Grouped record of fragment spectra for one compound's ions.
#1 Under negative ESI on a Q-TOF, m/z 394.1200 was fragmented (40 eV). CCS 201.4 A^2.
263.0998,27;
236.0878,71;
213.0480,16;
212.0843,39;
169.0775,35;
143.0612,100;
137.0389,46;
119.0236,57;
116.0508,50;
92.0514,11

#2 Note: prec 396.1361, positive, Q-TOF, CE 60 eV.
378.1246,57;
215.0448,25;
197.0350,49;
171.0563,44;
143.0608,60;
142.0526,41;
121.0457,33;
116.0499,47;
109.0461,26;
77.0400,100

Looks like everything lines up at 395.1273 from 394.1200 as [M-H]-, 395.1288 from 396.1361 as [M+H]+ neutral.
Q: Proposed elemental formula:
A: C21H18FN3O4
Q: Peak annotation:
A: from the [M-H]- precursor, 143.0612 C9H7N2-, 116.0508 C8H6N-
Q: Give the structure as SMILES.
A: O=C(O)c1cc(C(=O)N2CCOC(c3cccc(F)c3)C2)n(-c2ccccc2)n1
